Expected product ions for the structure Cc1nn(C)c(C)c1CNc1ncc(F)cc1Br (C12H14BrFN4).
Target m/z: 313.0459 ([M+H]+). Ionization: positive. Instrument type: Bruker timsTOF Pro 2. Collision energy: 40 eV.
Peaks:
tall (over 30%):
123.092; 111.092
medium (5 to 30%):
202.962; 82.065
short (up to 5%):
94.065; 123.036; 96.081; 95.073
